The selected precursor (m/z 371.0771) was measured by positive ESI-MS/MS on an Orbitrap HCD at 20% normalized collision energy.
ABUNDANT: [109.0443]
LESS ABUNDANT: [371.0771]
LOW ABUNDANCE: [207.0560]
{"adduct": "[M+H]+", "neutral_mass": "370.0700", "formula": "C18H12F2N4OS", "diagnostic_ions": "109.0443 = fluorobenzyl", "groups": "thioether, benzene ring, pyrazole, aryl fluoride", "smiles": "O=c1[nH]nc(SCc2cccc(F)c2)n2nc(-c3ccc(F)cc3)cc12"}
